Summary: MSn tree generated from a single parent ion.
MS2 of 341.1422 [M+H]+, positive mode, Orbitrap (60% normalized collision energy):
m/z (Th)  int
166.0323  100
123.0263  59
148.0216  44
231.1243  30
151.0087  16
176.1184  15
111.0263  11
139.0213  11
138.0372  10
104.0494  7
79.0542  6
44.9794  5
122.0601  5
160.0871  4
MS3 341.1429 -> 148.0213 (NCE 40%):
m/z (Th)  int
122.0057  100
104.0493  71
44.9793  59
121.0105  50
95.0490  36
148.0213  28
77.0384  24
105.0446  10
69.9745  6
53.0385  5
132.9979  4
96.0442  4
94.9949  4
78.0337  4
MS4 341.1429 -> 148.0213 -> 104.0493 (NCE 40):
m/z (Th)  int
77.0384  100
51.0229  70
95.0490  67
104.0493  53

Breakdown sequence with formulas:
C18H21N4OS+ -(C10H15N3O)-> C8H6NS+ -(CS)-> C7H6N+
1. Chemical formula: C18H20N4OS
2. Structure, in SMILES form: CC(C)(C)c1cn2nc(C(=O)N3CCc4sccc4C3)ccc2n1
